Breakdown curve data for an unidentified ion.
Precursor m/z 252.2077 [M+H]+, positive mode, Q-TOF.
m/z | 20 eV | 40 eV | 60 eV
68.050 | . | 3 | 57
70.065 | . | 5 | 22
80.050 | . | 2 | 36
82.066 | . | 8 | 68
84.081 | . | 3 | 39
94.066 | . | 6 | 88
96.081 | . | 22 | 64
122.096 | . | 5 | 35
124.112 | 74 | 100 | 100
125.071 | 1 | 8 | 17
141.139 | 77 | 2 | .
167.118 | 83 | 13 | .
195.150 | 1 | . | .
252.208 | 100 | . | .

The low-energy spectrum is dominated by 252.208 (C14H26N3O+), the high-energy spectrum by 124.112 (C8H14N+).
Neutral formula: C14H25N3O
Candidate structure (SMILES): C=CCN1CCC(NC(=O)NC2CCCC2)CC1
